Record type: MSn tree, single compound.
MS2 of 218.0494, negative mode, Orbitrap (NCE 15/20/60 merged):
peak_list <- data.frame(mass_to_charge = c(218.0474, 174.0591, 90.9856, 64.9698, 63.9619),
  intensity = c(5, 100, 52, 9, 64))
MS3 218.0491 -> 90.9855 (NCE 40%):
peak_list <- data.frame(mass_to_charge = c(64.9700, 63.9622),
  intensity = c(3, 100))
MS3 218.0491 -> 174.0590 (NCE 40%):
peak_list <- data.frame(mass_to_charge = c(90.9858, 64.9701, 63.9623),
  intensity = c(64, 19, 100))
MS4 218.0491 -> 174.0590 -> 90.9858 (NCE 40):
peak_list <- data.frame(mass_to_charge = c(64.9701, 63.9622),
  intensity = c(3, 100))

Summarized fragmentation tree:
C8H12NO4S- -(C6H9NO2)-> C2H3O2S-
C8H12NO4S- -(CO2)-> C7H12NO2S- -(C5H9N)-> C2H3O2S-
What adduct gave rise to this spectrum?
[M-H]-
Determine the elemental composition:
C8H13NO4S
Output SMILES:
CC12CCCN1S(=O)(=O)C(C(=O)O)C2
